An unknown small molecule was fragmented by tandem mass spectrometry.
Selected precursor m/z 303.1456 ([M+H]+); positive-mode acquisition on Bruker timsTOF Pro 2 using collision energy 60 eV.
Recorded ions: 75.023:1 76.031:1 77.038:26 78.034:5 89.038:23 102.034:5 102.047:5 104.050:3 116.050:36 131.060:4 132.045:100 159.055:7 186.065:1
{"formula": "C15H18N4O3", "smiles": "CC1OC(=O)NC1c1nc(-c2ccc(CN(C)C)cc2)no1"}
